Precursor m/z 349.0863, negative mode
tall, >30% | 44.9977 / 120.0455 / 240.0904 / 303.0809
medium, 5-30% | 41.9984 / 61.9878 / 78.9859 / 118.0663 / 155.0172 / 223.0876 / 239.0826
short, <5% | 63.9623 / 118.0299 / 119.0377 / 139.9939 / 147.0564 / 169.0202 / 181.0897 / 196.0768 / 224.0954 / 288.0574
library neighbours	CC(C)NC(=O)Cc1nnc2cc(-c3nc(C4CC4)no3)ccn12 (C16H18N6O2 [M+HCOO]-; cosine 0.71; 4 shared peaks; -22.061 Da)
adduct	[M+HCOO]-
neutral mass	304.0882
candidate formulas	C15H16N2O3S (-0.2 ppm), C13H18F2N2S2 (+0.5 ppm), C11H19ClF2O5 (-2.7 ppm); 31 CHNOPSFCl formulas within 5 ppm
formula	C15H16N2O3S
fragments	303.0809 C15H15N2O3S-; 223.0876 C14H11N2O-; 155.0172 C7H7O2S-; 120.0455 C7H6NO-; 119.0377 C7H5NO-; 118.0663 C8H8N-; 78.9859 CH3O2S-; 41.9984 CNO-
diagnostic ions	41.9984 = cyanate
smiles	CS(=O)(=O)c1ccc(NCc2ccc(C(N)=O)cc2)cc1
instrument	Orbitrap ID-X, MSn scans merged into one pseudo-MS2
collision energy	merged NCE 15/20/40/60
